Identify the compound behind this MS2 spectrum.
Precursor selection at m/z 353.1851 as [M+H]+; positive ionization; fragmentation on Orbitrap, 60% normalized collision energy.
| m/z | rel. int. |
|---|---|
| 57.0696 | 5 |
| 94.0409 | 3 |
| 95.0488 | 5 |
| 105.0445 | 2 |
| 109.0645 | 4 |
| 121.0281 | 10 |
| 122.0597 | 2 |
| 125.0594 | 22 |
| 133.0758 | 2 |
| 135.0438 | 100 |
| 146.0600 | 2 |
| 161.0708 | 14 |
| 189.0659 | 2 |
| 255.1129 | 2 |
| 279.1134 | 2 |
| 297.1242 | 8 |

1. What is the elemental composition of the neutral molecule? C21H24N2O3
2. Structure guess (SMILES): COc1cccc(C(=O)Nc2ccc3c(c2)CCC(=O)N3CC(C)C)c1
